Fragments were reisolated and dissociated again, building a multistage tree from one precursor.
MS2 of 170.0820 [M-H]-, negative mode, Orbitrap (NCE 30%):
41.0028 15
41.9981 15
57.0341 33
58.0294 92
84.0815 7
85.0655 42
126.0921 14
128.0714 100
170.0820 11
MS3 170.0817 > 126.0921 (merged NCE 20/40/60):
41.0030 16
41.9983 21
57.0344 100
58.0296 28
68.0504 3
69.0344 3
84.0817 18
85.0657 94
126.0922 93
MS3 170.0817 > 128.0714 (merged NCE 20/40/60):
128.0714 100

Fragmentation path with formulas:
C8H12NO3- -(CO2)-> C7H12NO-
C8H12NO3- -(C2H2O)-> C6H10NO2-
Anyone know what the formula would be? C8H13NO3
Which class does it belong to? Organic acids and derivatives > Carboxylic acids and derivatives
Which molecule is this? 2-cyclopropyl-2-acetamidopropanoic acid
In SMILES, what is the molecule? CC(=O)NC(C)(C(=O)O)C1CC1
